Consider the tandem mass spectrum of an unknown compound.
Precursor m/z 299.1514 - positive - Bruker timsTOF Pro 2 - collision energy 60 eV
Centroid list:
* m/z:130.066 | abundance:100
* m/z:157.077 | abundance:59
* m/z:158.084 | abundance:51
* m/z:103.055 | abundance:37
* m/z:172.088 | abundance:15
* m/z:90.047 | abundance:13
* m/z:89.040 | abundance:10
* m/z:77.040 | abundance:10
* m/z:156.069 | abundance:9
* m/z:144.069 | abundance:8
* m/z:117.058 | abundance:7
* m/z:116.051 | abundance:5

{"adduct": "[M+H]+", "formula": "C16H18N4O2", "name": "N-{[4-(1H-imidazol-1-yl)phenyl]methyl}-2-oxopiperidine-4-carboxamide", "smiles": "O=C1CC(C(=O)NCc2ccc(-n3ccnc3)cc2)CCN1"}
